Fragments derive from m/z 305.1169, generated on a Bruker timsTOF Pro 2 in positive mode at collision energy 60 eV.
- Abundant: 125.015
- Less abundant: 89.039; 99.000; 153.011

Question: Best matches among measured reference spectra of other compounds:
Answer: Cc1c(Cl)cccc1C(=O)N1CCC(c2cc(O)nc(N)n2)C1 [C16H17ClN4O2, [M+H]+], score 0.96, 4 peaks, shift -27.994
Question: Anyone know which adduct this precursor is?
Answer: [M+H]+
Question: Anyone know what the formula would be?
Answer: C15H17ClN4O
Question: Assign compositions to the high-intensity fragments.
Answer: 153.011 C8H6ClO+, 125.015 C7H6Cl+, 89.039 C7H5+
Question: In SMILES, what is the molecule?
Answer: c1(Cl)cc(C)cc(C(=O)N2CCC(n3ccnn3)CC2)c1
Question: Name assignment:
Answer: 1-(3-chloro-5-methylbenzoyl)-4-(1H-1,2,3-triazol-1-yl)piperidine
